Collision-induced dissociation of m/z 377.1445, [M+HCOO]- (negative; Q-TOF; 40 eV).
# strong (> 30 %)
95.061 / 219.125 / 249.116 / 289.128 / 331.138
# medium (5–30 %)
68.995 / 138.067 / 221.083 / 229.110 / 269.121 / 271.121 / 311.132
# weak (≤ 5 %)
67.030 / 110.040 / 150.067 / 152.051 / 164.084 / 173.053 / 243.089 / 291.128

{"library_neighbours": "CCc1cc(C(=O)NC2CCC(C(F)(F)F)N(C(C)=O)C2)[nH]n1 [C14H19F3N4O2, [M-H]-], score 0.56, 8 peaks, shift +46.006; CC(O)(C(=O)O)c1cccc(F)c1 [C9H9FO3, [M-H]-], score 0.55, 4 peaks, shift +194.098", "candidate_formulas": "C14H19F3N4O2 (+0.9 ppm), C16H23ClF2N2O (-1.2 ppm), C12H24F3N2O3P (-4.1 ppm), C9H22F2N6O3S (+6.3 ppm); 52 CHNOPSFCl formulas within 10 ppm", "formula": "C14H19F3N4O2", "fragments": "331.138 C14H18F3N4O2-; 289.128 C12H16F3N4O-; 219.125 C11H15N4O-", "neutral_losses": "CH2O2 (formic acid from the adduct) to 331.138", "smiles": "CCn1cc(C(=O)NC2CCC(C(F)(F)F)N(C(C)=O)C2)cn1"}
